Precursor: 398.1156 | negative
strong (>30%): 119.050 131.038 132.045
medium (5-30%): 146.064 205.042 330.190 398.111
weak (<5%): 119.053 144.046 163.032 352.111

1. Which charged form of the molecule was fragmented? [M+HCOO]-
2. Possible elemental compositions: C19H16FN3O3 (-0.5 ppm), C12H16FN9OS (-2.4 ppm), C16H23ClF3NS (-5.1 ppm), C15H12FN9O (+7.1 ppm), C13H23NO8S (+8.4 ppm); 82 CHNOPSFCl formulas within 10 ppm
3. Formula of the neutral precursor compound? C19H16FN3O3
4. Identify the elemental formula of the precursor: C20H17FN3O5-
5. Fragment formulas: 352.111 C19H15FN3O3-; 205.042 C10H6FN2O2-; 132.045 C8H6NO-; 131.038 C8H5NO-; 119.050 C8H7O-
6. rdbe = 13
7. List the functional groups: alcohol, nitrile, benzene ring, pyrimidine, aryl fluoride
8. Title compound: 2-{4-[3-(7-fluoro-4-oxo-3,4-dihydroquinazolin-3-yl)-2-hydroxypropoxy]phenyl}acetonitrile
9. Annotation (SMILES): N#CCc1ccc(OCC(O)Cn2cnc3cc(F)ccc3c2=O)cc1
10. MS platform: Bruker timsTOF Pro 2
11. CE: stepped 20/40/60 eV
12. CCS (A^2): 196.4
